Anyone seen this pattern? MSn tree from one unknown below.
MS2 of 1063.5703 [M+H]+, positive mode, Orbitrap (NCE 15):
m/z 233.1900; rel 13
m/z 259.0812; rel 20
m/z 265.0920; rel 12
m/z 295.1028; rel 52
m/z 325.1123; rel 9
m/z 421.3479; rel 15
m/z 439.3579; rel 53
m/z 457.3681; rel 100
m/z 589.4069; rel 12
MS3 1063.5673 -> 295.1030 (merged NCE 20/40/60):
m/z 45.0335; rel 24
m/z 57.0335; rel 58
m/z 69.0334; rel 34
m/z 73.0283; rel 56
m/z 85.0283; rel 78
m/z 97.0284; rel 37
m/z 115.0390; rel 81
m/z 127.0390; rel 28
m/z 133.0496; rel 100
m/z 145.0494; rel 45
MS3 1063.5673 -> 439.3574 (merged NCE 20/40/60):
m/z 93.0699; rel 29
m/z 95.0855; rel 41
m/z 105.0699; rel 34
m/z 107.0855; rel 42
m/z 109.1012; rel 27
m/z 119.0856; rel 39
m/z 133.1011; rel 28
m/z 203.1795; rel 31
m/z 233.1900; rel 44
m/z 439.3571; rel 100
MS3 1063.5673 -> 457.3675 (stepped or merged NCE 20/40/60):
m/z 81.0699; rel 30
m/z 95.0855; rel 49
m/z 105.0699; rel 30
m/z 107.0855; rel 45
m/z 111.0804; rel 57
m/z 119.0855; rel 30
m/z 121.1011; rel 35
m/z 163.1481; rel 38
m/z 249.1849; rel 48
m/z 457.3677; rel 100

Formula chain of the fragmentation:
C52H87O22+ -(C41H68O13)-> C11H19O9+
C52H87O22+ -(C22H40O20)-> C30H47O2+
C52H87O22+ -(C22H38O19)-> C30H49O3+
FORMULA	C52H86O22
NAME	desglucoanagalloside B
SMILES	CC1(C)CCC23COC4(CCC5C6(C)CCC(OC7OCC(OC8OC(CO)C(O)C(O)C8OC8OCC(O)C(O)C8O)C(O)C7OC7OC(CO)C(O)C(O)C7O)C(C)(CO)C6CCC5(C)C4(C)CC2O)C3C1
